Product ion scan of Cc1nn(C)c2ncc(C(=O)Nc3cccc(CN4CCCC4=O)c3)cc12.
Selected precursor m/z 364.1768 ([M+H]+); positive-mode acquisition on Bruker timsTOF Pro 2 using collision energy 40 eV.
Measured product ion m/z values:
<masses>98.0609 104.0499 132.0451 145.0641 146.0715 148.0879 173.0586 174.0668 264.1007 279.1244 346.1662</masses>
<heights>4 2 100 7 6 3 5 26 2 36 10</heights>
CCS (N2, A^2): 183.4
